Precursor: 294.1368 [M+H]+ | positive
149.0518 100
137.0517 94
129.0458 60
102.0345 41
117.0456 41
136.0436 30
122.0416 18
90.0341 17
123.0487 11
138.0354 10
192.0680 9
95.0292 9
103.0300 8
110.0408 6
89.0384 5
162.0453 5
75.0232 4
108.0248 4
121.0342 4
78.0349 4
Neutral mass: 293.1288. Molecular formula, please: C13H16FN5O2. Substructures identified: amide; methoxy; benzene ring; aryl fluoride. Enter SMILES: c1(-c2nnnn2C(C)C)ccc(NC(=O)COC)cc1F. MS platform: Bruker timsTOF Pro 2. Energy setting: 60 eV. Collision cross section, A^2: 170.0.
